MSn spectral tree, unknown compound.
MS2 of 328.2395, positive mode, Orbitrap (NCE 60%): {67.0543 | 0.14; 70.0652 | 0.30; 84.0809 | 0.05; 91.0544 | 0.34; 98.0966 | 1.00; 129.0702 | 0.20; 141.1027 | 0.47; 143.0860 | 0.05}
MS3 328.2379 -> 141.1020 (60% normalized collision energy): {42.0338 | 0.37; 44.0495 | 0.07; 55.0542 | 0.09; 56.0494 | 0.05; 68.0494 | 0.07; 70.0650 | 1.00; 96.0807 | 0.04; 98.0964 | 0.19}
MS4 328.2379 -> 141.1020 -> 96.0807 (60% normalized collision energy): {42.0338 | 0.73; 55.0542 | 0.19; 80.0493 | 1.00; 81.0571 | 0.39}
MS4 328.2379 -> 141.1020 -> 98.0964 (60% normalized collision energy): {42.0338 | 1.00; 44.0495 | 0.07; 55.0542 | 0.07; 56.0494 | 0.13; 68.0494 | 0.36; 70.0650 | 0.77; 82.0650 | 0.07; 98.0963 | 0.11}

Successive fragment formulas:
C20H30N3O+ -(C13H17N)-> C7H13N2O+ -(CH3NO)-> C6H10N+
C20H30N3O+ -(C13H17N)-> C7H13N2O+ -(CHNO)-> C6H12N+
Adduct: [M+H]+
Formula: C20H29N3O
Name: (1R,3R,5S)-N-(1-methylpiperidin-3-yl)-3-phenyl-8-azabicyclo[3.2.1]octane-8-carboxamide
Smiles: CN1CCCC(NC(=O)N2C3CCC2CC(c2ccccc2)C3)C1
